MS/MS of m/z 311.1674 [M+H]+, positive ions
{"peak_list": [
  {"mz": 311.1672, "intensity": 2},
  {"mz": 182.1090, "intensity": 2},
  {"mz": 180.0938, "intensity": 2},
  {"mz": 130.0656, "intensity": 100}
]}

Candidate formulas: C9H22N6O6 (+0.1 ppm), C18H19FN4 (+2.4 ppm), C10H18N10O2 (-4.2 ppm), C14H25ClF2N2O (-7.2 ppm); 27 CHNOPSFCl formulas within 10 ppm
Which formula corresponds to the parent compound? C18H19FN4
Which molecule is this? 1-(3-fluoropyridin-2-yl)-N-[(1H-indol-4-yl)methyl]pyrrolidin-3-amine
Write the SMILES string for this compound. Fc1cccnc1N1CCC(NCc2cccc3[nH]ccc23)C1
Which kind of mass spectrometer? Bruker timsTOF Pro 2
CE: 20 eV
CCS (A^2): 170.4
